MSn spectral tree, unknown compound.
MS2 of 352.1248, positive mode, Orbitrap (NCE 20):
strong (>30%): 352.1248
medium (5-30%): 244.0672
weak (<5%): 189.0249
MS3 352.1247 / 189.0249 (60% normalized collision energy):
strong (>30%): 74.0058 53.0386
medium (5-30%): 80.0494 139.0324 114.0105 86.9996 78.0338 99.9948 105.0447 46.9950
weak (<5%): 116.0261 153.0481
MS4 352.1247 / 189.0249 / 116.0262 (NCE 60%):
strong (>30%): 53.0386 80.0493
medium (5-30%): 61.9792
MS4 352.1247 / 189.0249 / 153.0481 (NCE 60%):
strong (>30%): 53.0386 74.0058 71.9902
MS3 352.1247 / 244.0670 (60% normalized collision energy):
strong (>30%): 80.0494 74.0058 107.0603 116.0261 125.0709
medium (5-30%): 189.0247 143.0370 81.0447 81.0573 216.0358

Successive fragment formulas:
C17H23ClN3OS+, minus C7H8O gives C10H15ClN3S+
Fragmented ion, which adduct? [M+H]+. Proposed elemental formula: C17H22ClN3OS. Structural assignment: N(CC)(CC)c1nc(SC)nc(Cl)c1Cc1ccc(OC)cc1.
